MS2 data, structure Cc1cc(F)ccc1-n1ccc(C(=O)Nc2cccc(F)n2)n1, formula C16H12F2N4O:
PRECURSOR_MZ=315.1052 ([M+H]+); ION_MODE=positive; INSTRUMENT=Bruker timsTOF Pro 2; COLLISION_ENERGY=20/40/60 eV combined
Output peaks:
96.025	5
135.049	4
146.041	3
148.057	8
160.044	21
175.067	2	C10H8FN2+
203.063	100	C11H8FN2O+
297.096	6	C16H11F2N4+
315.106	4	C16H13F2N4O+
